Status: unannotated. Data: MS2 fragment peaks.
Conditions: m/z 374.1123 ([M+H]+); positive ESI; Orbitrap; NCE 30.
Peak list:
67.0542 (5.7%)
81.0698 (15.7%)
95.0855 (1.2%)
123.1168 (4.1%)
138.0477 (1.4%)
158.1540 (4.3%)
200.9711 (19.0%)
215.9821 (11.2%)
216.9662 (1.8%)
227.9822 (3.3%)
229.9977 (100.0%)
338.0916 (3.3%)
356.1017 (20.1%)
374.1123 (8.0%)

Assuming [M+H]+, subtracting the adduct gives 374.1123 - 1.0073 = 373.1050 Da for the neutral.
The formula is C17H25BrFNO2 (-0.7 ppm, RDBE 5).
Peak-by-peak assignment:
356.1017 C17H24BrFNO+, loss of water (H2O)
229.9977 C9H10BrFN+, loss of C8H16O2
215.9821 C8H8BrFN+, loss of C9H18O2
200.9711 C8H7BrF+, loss of C9H19NO2
81.0698 C6H9+, loss of C11H17BrFNO2
Each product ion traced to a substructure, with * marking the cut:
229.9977 *CNCC(*)c1ccc(F)c(Br)c1
215.9821 *NCC(*)c1ccc(F)c(Br)c1
200.9711 *CC(*)c1ccc(F)c(Br)c1
81.0698 *CC1CCCC1
The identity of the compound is OCC(CNCC(O)c1ccc(F)c(Br)c1)CC1CCCC1, formula C17H25BrFNO2.
